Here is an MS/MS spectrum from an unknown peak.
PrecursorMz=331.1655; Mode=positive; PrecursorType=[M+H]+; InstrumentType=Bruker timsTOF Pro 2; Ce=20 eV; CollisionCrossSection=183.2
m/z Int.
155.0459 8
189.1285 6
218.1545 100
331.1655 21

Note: [M+H]+ assumed; M = 331.1655 - 1.0073 = 330.1582 Da.
Accurate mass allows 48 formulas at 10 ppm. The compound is C18H22N2O4 (+0.8 ppm, 9 rings plus double bonds).
Working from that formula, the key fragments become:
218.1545 C14H20NO+, loss of C4H3NO3
189.1285 C13H17O+, loss of C5H6N2O3
155.0459 C6H7N2O3+, loss of C12H16O
Assign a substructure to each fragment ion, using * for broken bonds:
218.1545 *CN1CCC(c2cccc(OC)c2)C1(C)C
189.1285 *CCC(c1cccc(OC)c1)C(*)(C)C
155.0459 *CN(*)Cc1nc(C(=O)O)co1
The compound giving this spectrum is 2-{[3-(3-methoxyphenyl)-2,2-dimethylpyrrolidin-1-yl]methyl}-1,3-oxazole-4-carboxylic acid, C18H22N2O4, SMILES C1(c2cccc(OC)c2)CCN(Cc2nc(C(=O)O)co2)C1(C)C.
